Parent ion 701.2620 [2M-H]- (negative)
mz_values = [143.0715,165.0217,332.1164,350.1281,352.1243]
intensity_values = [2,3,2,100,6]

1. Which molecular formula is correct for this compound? C17H22ClN3O3
2. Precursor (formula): C34H43Cl2N6O6-
3. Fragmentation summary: 350.1281 C17H21ClN3O3-
4. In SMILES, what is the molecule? Cn1c(CNCC(C(=O)O)C2CCOCC2)nc2ccc(Cl)cc21
5. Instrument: Bruker timsTOF Pro 2
6. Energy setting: 40 eV
7. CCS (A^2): 262.4
